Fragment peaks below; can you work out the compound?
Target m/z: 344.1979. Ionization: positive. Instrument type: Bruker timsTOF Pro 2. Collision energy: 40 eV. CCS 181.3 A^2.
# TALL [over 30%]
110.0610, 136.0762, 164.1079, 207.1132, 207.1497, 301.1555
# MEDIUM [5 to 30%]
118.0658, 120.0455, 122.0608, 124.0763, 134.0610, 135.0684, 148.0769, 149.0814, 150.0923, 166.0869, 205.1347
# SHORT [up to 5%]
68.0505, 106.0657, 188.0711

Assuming [M+H]+, what neutral mass results? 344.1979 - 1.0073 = 343.1906 Da.
Filtering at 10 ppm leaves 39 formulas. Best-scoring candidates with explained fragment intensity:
C16H26FN3O4 -0.3 ppm, 99%
C12H25N9OS +1.0 ppm, 99%
C19H25N3O3 +3.0 ppm, 100%
C14H26ClN7O +5.5 ppm, 99%
C12H22FN9O2 +7.5 ppm, 99%
Rather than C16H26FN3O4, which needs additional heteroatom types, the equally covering C19H25N3O3 is selected (+3.0 ppm, RDBE 9).
Main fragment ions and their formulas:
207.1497 C12H19N2O+, loss of C7H7NO2
207.1132 C11H15N2O2+, loss of C8H11NO
164.1079 C10H14NO+, loss of C9H12N2O2
136.0762 C8H10NO+, loss of C11H16N2O2
110.0610 C6H8NO+, loss of C13H18N2O2
Give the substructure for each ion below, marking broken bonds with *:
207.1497 *N1CCN(c2ccccc2OCC)CC1
207.1132 *CCN(CC*)C(=O)Cc1c(C)noc1C
136.0762 *N(*)c1ccccc1OCC
110.0610 *Cc1c(C)noc1C
Assigned: 2-(3,5-dimethyl-1,2-oxazol-4-yl)-1-[4-(2-ethoxyphenyl)piperazin-1-yl]ethan-1-one / C19H25N3O3 / O(CC)c1ccccc1N1CCN(C(=O)Cc2c(C)noc2C)CC1
